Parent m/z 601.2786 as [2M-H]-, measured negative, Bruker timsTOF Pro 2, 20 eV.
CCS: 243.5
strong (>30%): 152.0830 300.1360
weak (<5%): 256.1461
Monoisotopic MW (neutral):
301.1426
Looking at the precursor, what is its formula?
C32H37N6O6-
Note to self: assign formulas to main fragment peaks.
300.1360 C16H18N3O3-; 256.1461 C15H18N3O-; 152.0830 C7H10N3O-
What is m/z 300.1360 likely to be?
C16H18N3O3-
Which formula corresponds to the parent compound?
C16H19N3O3
Count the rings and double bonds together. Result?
9
Groups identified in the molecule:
carboxylic acid, amide, benzene ring, pyrazole
Best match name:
2-(4-{[(1-ethyl-3-methyl-1H-pyrazol-5-yl)formamido]methyl}phenyl)acetic acid
Candidate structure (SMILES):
CCn1nc(C)cc1C(=O)NCc1ccc(CC(=O)O)cc1
